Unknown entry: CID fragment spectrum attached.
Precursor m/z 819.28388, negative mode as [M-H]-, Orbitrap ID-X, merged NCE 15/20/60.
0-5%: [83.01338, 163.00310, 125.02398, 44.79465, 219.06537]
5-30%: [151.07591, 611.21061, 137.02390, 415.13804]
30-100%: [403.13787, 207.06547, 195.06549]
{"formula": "C43H48O16", "name": "Dryocrassin ABBA", "smiles": "CCCC(=O)c1c(O)c(CC2=C(O)C(C)(C)C(=O)C(C(C)=O)=C2O)c(O)c(Cc2c(O)c(CC3=C(O)C(C)(C)C(=O)C(C(C)=O)=C3O)c(O)c(C(=O)CCC)c2O)c1O"}
